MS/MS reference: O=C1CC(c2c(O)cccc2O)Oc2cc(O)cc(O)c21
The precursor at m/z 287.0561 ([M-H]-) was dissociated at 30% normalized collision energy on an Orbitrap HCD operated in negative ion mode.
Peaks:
major [over 30%]:
125.0241
moderate [5 to 30%]:
161.0243 57.0342
